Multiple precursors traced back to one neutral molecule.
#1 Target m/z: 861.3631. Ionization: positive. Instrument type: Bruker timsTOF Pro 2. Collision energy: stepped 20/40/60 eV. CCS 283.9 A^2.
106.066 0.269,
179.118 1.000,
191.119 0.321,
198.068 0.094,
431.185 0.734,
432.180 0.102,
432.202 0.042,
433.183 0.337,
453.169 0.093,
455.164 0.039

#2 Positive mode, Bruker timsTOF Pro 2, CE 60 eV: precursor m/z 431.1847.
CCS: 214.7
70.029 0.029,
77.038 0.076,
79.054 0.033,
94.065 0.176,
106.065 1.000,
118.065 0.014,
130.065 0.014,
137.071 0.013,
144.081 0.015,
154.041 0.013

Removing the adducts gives 430.1779 from 861.3631 as [2M+H]+, 430.1774 from 431.1847 as [M+H]+.
formula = C22H27ClN4O3
fragments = from the [2M+H]+ precursor, 431.185 C22H28ClN4O3+, 198.068 C10H13ClNO+, 191.119 C11H15N2O+, 179.118 C10H15N2O+, 106.066 C7H8N+
smiles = CC(C)NC(=O)Nc1ccc(CNC(=O)N2CCOC(c3ccccc3Cl)C2)cc1
name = 2-(2-chlorophenyl)-N-[(4-{[(propan-2-yl)carbamoyl]amino}phenyl)methyl]morpholine-4-carboxamide
